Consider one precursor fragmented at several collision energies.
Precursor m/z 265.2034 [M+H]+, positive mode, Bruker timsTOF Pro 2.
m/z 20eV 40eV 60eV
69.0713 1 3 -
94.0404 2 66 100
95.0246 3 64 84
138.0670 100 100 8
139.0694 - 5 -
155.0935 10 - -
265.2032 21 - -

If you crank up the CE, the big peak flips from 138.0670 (C6H8N3O+) to 94.0404 (C4H4N3+).
Question: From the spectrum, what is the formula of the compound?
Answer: C14H24N4O
Question: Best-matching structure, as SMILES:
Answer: CCCC(NCCNC(=O)c1ccn[nH]1)C1CCC1
